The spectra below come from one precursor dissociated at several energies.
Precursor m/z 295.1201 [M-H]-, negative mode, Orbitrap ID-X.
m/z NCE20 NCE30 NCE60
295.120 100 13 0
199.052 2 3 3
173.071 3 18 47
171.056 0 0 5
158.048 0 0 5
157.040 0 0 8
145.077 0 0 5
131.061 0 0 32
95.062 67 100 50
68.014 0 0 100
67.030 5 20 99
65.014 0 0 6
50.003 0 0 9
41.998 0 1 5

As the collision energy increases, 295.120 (C16H15N4O2-) gives way to 68.014 (C3H2NO-) as the dominant ion.
fragments	173.071 C10H9N2O-, 131.061 C8H7N2-, 95.062 C5H7N2-, 68.014 C3H2NO-, 67.030 C3H3N2-
formula	C16H16N4O2
smiles	CCn1cc(C(=O)Nc2cc(-c3ncco3)ccc2C)cn1
